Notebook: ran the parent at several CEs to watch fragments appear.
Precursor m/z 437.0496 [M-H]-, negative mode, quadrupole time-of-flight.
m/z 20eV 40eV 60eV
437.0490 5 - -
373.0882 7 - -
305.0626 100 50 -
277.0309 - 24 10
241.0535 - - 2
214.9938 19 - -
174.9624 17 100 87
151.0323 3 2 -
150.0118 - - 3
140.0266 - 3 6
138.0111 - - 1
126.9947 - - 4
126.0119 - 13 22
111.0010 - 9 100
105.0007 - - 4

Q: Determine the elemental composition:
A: C20H20Cl2N2O3S
Q: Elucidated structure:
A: O=C(NC1CCN(c2ccc(Cl)cc2)C1)C1(S(=O)(=O)c2ccc(Cl)cc2)CC1
Q: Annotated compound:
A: 1-(4-chlorobenzenesulfonyl)-N-[1-(4-chlorophenyl)pyrrolidin-3-yl]cyclopropane-1-carboxamide
